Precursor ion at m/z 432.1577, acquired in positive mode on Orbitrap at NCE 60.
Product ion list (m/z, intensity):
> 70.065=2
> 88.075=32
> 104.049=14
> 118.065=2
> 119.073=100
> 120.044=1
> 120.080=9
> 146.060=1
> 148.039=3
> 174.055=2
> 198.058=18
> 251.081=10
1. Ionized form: [M+H]+
2. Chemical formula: C21H25N3O5S
3. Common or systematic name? 2-[(methylsulfonyl)anilino]-N-[2-(4-morpholinylcarbonyl)phenyl]propanamide
4. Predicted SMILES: CC(C(=O)Nc1ccccc1C(=O)N1CCOCC1)N(c1ccccc1)S(C)(=O)=O
